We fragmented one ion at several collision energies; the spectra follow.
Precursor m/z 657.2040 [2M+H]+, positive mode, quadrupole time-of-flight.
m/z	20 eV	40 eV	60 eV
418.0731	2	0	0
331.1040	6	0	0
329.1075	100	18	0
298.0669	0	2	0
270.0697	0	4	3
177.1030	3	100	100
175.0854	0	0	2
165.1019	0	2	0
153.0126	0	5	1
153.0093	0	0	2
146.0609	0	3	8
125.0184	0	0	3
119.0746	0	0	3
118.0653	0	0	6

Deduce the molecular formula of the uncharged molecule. C16H16N4O2S. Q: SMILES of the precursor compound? CNC(=O)Cc1ccc(NCc2nc(-c3cccs3)no2)cc1. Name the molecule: N-methyl-2-[4-({[3-(thiophen-2-yl)-1,2,4-oxadiazol-5-yl]methyl}amino)phenyl]acetamide.
